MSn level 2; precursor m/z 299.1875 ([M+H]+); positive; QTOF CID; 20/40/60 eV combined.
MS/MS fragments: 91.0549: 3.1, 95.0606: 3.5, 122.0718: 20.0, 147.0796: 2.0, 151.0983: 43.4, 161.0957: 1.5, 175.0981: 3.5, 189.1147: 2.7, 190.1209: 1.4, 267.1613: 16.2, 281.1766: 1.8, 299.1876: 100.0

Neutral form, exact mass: 298.1794. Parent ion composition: C17H23N4O+. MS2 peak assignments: 267.1613 C16H19N4+; 175.0981 C9H11N4+; 151.0983 C7H11N4+; 122.0718 C6H8N3+; 91.0549 C7H7+. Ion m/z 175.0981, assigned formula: C9H11N4+. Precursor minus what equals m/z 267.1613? CH4O. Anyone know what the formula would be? C17H22N4O. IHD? 9. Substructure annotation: alcohol; aniline nitrogen; benzene ring; pyrrolidine; pyrimidine. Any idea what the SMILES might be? CN(C)c1nccc(N2CCC(CO)(c3ccccc3)C2)n1.
